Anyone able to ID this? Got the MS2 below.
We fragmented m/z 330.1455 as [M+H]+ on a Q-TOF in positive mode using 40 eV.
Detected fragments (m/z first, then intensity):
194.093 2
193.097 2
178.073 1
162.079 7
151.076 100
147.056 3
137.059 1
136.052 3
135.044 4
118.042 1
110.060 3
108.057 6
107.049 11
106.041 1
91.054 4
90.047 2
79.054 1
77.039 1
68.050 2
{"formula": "C17H19N3O4", "groups": "methoxy, benzene ring", "smiles": "COc1ccc(Cc2noc(Cc3c(C)noc3C)n2)cc1OC"}
